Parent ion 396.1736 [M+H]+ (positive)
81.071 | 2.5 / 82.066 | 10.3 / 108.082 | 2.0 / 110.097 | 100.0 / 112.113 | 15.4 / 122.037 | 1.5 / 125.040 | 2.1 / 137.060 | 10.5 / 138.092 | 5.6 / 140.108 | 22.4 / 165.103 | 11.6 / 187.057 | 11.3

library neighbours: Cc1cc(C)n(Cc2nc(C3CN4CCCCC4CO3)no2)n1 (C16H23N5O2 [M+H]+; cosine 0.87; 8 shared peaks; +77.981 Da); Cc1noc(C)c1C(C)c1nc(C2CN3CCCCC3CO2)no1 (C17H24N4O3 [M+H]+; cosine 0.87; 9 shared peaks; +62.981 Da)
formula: C19H23F2N3O4
fragments: 187.057 C9H9F2O2+; 140.108 C8H14NO+; 137.060 C8H9O2+; 112.113 C7H14N+; 110.097 C7H12N+
name: 5-{[3-(difluoromethoxy)-4-methoxyphenyl]methyl}-3-{octahydropyrido[2,1-c][1,4]oxazin-3-yl}-1,2,4-oxadiazole
smiles: c1c(Cc2nc(C3CN4CCCCC4CO3)no2)ccc(OC)c1OC(F)F
instrument: Bruker timsTOF Pro 2
collision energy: 60 eV
ccs: 194.7
